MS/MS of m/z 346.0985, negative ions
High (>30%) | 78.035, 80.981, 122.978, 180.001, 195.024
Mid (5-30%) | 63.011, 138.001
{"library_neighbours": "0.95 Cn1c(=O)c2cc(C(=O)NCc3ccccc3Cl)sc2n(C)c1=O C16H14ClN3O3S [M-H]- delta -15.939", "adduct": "[M-H]-", "neutral_mass": "347.1052", "candidate_formulas": "C8H23ClN7O2PS (-0.7 ppm), C15H17N5O3S (+1.6 ppm), C14H22ClN3O3S (-3.6 ppm), C12H27Cl2N3S2 (+9.9 ppm); 83 CHNOPSFCl formulas within 10 ppm", "formula": "C15H17N5O3S", "groups": "amide; thiophene; imidazole; pyrimidine", "name": "N-[3-(1H-imidazol-1-yl)propyl]-1,3-dimethyl-2,4-dioxo-1H,2H,3H,4H-thieno[2,3-d]pyrimidine-6-carboxamide", "smiles": "Cn1c(=O)c2cc(C(=O)NCCCn3ccnc3)sc2n(C)c1=O", "instrument": "Bruker timsTOF Pro 2", "collision_energy": "60 eV", "ccs": "185.9"}
